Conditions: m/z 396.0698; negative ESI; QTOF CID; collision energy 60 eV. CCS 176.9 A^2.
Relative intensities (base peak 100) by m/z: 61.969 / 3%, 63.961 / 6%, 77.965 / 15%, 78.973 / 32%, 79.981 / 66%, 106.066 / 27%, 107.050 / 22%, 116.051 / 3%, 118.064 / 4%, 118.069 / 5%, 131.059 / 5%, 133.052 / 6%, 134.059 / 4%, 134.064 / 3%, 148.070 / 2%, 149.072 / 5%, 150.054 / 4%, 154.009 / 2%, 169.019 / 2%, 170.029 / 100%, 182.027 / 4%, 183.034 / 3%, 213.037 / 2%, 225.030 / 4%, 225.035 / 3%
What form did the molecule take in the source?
[M-H]-
Exercise: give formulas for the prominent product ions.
170.029 C7H8NO2S-, 79.981 H2NO2S-, 78.973 HNO2S-
Mass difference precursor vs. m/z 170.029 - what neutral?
C9H10N2O3S
Formula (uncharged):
C16H19N3O5S2
Calculate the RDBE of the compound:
9
2D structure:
Cc1cc(CNC(=O)c2ccc(S(N)(=O)=O)c(C)c2)ccc1S(N)(=O)=O
Any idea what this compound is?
3-methyl-N-[(3-methyl-4-sulfamoylphenyl)methyl]-4-sulfamoylbenzamide
